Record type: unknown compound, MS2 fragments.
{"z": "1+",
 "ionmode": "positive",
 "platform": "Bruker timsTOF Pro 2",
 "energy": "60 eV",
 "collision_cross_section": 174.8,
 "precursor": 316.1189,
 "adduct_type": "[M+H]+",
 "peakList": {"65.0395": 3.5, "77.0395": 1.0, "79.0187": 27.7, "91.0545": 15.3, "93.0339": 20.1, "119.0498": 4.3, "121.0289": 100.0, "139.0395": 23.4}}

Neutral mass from [M+H]+: 316.1189 - 1.0073 = 315.1116 Da.
Got 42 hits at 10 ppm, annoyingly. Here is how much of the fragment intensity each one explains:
C14H18FNO6 -0.6 ppm, 100%
C10H17N7O3S +0.8 ppm, 100%
C17H17NO5 +3.0 ppm, 100%
Result: C17H17NO5 (+3.0 ppm, RDBE 10). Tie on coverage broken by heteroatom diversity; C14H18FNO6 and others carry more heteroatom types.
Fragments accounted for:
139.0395 C7H7O3+, loss of C10H11NO2
121.0289 C7H5O2+, loss of C10H13NO3
93.0339 C6H5O+, loss of C11H13NO4
91.0545 C7H7+, loss of C10H11NO5; benzyl/tropylium
79.0187 C5H3O+, loss of C12H15NO4
These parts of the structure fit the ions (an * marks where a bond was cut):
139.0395 *Cc1cc(C(=O)O)c(C)o1
121.0289 *Cc1cc(C(*)=O)c(C)o1
79.0187 *c1cc(*)c(C)o1
Formula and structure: C17H17NO5; c1ccc2c(c1)OCC2C(=O)N(C)Cc1cc(C(=O)O)c(C)o1
